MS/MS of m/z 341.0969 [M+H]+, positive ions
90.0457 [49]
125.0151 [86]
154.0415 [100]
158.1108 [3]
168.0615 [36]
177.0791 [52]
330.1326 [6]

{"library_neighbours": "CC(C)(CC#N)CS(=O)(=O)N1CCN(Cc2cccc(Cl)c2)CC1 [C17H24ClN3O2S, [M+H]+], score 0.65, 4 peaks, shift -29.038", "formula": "C15H15ClF2N4O", "fragments": "154.0415 C8H9ClN+; 125.0151 C7H6Cl+", "diagnostic_ions": "125.0151 = chlorobenzyl", "smiles": "Cn1ncc(NC(=O)N2CC(c3ccc(Cl)cc3)C2)c1C(F)F", "name": "3-(4-chlorophenyl)-N-[5-(difluoromethyl)-1-methyl-1H-pyrazol-4-yl]azetidine-1-carboxamide", "instrument": "Bruker timsTOF Pro 2", "collision_energy": "stepped 20/40/60 eV", "ccs": "268.0"}
